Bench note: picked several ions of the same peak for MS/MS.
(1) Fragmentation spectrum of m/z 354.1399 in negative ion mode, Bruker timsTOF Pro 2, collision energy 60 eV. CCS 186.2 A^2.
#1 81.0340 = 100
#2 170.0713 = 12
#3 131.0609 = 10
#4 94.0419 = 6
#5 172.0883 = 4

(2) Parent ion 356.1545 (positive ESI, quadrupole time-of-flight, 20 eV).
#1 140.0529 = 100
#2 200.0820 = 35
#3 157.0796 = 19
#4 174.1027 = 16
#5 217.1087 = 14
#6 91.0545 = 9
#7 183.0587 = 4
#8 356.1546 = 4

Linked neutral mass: 355.1472 from 354.1399 as [M-H]-, 355.1472 from 356.1545 as [M+H]+
Formula	C18H21N5OS
Fragments	from the [M+H]+ precursor, 217.1087 C11H13N4O+, 200.0820 C11H10N3O+, 174.1027 C10H12N3+, 157.0796 C7H13N2S+, 140.0529 C7H10NS+
Smiles	CCC(C)(NC(=O)Nc1ccnn1Cc1ccccc1)c1nccs1
